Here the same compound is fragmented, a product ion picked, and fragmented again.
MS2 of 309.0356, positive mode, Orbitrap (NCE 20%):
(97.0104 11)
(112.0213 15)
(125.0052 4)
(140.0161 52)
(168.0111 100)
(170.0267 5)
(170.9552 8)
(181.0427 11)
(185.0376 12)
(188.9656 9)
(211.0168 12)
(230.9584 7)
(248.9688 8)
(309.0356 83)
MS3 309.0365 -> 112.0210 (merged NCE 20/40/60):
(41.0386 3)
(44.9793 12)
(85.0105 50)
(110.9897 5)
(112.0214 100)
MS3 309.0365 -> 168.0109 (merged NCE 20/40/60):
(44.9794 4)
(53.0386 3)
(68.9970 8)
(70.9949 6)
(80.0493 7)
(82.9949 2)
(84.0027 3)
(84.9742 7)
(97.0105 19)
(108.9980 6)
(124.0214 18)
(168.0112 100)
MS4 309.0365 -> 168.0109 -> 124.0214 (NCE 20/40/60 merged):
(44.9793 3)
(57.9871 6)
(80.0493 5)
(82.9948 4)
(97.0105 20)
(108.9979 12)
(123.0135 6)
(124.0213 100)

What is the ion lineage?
C13H13N2O3S2+ -(C8H7NO3S)-> C5H6NS+
C13H13N2O3S2+ -(C6H7NOS)-> C7H6NO2S+ -(CO2)-> C6H6NS+
What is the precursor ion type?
[M+H]+
Provide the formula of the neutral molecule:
C13H12N2O3S2
Give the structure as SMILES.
CC(=NNC(=O)Cc1cccs1)c1ccc(C(=O)O)s1
